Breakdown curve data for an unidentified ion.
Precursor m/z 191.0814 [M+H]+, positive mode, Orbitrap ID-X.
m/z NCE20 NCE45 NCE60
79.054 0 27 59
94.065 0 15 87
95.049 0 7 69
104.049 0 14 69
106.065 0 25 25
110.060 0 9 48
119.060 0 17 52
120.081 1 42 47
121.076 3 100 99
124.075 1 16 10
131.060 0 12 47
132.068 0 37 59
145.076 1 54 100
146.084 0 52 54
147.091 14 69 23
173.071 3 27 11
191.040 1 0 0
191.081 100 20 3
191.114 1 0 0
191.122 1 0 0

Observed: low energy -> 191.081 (C10H11N2O2+) base peak; high energy -> 145.076 (C9H9N2+) base peak.
Identify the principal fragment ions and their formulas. 173.071 C10H9N2O+; 147.091 C9H11N2+; 146.084 C9H10N2+; 145.076 C9H9N2+; 132.068 C8H8N2+; 131.060 C8H7N2+; 119.060 C7H7N2+
Assigned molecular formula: C10H10N2O2
Can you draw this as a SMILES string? c1(C)cccc2c(C(=O)O)c(C)nn12
